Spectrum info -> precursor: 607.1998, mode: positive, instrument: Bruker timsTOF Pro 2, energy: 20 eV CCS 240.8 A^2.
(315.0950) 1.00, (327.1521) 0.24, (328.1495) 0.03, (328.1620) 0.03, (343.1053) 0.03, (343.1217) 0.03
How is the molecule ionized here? [2M+Na]+
Exact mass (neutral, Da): 292.1046
Which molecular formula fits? C15H17FN2OS
